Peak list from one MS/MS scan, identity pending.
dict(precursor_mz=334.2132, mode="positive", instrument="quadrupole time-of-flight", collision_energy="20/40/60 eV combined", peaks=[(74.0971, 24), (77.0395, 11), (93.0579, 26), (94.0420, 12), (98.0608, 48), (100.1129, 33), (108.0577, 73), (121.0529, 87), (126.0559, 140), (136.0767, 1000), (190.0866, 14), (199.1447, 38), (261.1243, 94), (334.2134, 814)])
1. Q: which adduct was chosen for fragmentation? [M+H]+
2. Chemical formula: C18H27N3O3
3. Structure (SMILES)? CCN(CC)CCNC(=O)C1CC(=O)N(c2ccc(OC)cc2)C1
4. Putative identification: N-[2-(diethylamino)ethyl]-1-(4-methoxyphenyl)-5-oxopyrrolidine-3-carboxamide
